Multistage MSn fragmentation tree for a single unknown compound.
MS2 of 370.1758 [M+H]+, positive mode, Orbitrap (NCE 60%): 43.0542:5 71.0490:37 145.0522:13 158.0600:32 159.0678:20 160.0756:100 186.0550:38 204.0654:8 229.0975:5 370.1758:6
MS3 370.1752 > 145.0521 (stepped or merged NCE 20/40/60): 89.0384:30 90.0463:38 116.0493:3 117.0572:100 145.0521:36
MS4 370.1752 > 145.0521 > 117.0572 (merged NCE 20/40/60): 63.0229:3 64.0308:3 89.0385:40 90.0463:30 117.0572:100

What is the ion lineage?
C20H24N3O4+ -(C11H17N2O3)-> C9H7NO+ -(CO)-> C8H7N+
Question: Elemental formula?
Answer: C20H23N3O4
Question: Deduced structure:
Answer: COc1ccc2nccc(C(=O)N3CCN(C(=O)C4CCCO4)CC3)c2c1
